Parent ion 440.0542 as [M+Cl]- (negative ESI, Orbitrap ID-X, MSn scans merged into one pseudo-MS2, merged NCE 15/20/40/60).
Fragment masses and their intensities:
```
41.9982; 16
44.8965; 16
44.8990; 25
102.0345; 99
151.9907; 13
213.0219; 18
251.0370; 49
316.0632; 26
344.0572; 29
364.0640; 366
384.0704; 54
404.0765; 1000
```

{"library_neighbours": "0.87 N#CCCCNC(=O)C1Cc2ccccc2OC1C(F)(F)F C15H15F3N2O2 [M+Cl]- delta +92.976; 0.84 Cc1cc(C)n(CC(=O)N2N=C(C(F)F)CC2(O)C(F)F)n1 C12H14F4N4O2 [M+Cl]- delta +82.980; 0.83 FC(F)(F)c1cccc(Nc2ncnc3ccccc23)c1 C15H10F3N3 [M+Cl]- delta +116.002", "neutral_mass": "405.0856", "formula": "C20H15ClF3N3O", "groups": "nitrile, urea, benzene ring, trifluoromethyl, aryl chloride", "smiles": "N#Cc1ccc(C2(C3CC3)c3cc(Cl)ccc3NC(=O)N2CC(F)(F)F)cc1"}
